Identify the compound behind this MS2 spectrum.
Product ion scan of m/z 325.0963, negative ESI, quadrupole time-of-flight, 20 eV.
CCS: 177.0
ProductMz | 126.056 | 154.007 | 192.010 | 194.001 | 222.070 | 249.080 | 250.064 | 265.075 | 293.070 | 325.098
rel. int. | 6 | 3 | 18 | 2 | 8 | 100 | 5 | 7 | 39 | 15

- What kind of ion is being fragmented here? [M-H]-
- Neutral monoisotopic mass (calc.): 326.1033
- Identify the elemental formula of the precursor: C15H18ClN2O4-
- Assign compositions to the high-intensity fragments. 293.070 C14H14ClN2O3-; 265.075 C13H14ClN2O2-; 249.080 C13H14ClN2O-
- What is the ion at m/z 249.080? C13H14ClN2O-
- From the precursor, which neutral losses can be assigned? CH4O (methanol) to 293.070
- Give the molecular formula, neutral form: C15H19ClN2O4
- Equivalents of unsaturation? 7
- Substructures: ester, amide, methoxy, benzene ring, aryl chloride
- Assigned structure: CCC(C)(NC(=O)CNC(=O)c1cccc(Cl)c1)C(=O)OC
